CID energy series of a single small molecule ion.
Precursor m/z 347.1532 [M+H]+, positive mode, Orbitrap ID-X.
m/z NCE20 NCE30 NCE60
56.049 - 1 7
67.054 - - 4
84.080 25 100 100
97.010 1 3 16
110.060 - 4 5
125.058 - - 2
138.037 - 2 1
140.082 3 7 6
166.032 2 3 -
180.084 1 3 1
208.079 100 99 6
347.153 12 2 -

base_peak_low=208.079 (C11H14NOS+); base_peak_high=84.080 (C5H10N+)
Q: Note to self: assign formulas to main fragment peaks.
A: 208.079 C11H14NOS+; 97.010 C5H5S+; 84.080 C5H10N+
Q: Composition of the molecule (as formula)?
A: C17H22N4O2S
Q: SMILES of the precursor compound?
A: CN(C)c1nccnc1OC1CCCN(C(=O)Cc2cccs2)C1
